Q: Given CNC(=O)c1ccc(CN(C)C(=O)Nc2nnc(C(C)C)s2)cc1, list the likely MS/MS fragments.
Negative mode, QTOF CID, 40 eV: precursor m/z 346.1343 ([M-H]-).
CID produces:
high (over 30%)	102.0384, 229.0724, 245.1046
mid (5 to 30%)	118.0661 [C8H8N-], 143.0612 [C9H7N2-], 175.0869 [C10H11N2O-], 186.0668 [C10H8N3O-], 187.0765, 188.0831, 230.0821, 244.0960, 260.1150
Collision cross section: 196.2
